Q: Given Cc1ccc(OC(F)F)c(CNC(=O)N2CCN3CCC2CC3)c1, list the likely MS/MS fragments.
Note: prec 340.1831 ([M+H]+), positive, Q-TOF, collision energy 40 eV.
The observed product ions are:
MZ 84.0810 INT 100 (C5H10N+)
MZ 72.0811 INT 69 (C4H10N+)
MZ 127.1235 INT 26 (C7H15N2+)
MZ 82.0655 INT 23 (C5H8N+)
MZ 123.0609 INT 19 (C8H8F+)
MZ 171.0618 INT 16 (C9H9F2O+)
MZ 98.0969 INT 13 (C6H12N+)
MZ 99.0919 INT 10 (C5H11N2+)
MZ 121.0646 INT 6 (C8H9O+)
MZ 148.0754 INT 3 (C9H10NO+)
